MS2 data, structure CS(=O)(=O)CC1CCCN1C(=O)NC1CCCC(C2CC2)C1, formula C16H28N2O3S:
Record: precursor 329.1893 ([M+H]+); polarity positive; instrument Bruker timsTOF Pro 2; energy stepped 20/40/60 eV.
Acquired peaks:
(70.0660,12) "C4H8N+",(81.0706,3) "C6H9+",(84.0815,7) "C5H10N+",(95.0168,5) "C2H7O2S+",(164.0747,100) "C6H14NO2S+",(329.1899,2) "C16H29N2O3S+"
